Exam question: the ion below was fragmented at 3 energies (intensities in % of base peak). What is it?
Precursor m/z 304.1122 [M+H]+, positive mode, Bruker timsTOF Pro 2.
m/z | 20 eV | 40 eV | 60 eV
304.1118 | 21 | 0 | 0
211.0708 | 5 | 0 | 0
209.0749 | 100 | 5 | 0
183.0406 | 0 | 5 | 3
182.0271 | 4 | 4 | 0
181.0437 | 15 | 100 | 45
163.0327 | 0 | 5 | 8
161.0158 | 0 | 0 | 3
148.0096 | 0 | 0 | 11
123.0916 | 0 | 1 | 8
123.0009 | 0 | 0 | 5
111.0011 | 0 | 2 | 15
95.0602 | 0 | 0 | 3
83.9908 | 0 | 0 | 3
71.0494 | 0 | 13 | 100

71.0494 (C4H7O+) becomes the base peak at high energy, while 209.0749 (C10H13N2OS+) holds that role at low energy.
1. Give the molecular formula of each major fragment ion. 209.0749 C10H13N2OS+, 181.0437 C8H9N2OS+, 148.0096 C7H4N2S+, 71.0494 C4H7O+
2. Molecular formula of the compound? C15H17N3O2S
3. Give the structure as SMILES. c1(N(CC)C(=O)c2csc(C3CCCO3)n2)ccncc1
